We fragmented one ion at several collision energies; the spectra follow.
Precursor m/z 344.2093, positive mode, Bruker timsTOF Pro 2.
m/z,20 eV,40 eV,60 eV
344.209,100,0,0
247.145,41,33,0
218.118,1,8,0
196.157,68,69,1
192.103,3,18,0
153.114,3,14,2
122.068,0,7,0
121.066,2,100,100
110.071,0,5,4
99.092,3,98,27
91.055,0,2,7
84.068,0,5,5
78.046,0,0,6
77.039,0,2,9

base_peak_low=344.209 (C18H26N5O2+); base_peak_high=121.066 (C8H9O+)
Adduct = [M+H]+
Fragments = 247.145 C14H19N2O2+, 196.157 C9H18N5+, 192.103 C11H14NO2+, 153.114 C7H13N4+, 121.066 C8H9O+, 99.092 C5H11N2+
Formula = C18H25N5O2
Name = 1-{4-[(5-ethyl-1H-1,2,4-triazol-3-yl)methyl]piperazin-1-yl}-2-(4-methoxyphenyl)ethan-1-one
Smiles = CCc1nc(CN2CCN(C(=O)Cc3ccc(OC)cc3)CC2)n[nH]1
